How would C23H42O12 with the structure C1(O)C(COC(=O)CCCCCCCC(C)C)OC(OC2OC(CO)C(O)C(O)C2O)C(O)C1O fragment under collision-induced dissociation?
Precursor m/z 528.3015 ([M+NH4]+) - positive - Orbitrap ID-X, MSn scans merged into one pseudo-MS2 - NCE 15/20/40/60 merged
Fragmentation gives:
331.2116 100 C17H31O6+
313.2012 21 C17H29O5+
127.0388 9 C6H7O3+
95.0854 27 C7H11+
85.0282 9 C4H5O2+
81.0697 9 C6H9+
81.0333 9 C5H5O+
57.0698 11 C4H9+
